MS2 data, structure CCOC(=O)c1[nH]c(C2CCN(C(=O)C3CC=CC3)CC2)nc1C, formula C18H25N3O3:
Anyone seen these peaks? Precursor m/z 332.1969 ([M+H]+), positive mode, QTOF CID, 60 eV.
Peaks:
msms <- data.frame(mz = c(121.0766, 135.0556, 135.0926, 136.0881, 147.0562, 147.0921, 149.0714, 163.0869, 164.0826, 175.0873, 190.0985, 192.1137),
  intensity = c(13, 25, 25, 38, 18, 24, 18, 12, 100, 49, 73, 75),
  assignment = c("C7H9N2+", "C7H7N2O+", "C8H11N2+", NA, "C8H7N2O+", "C9H11N2+", "C8H9N2O+", "C9H11N2O+", NA, "C10H11N2O+", "C10H12N3O+", "C10H14N3O+"))
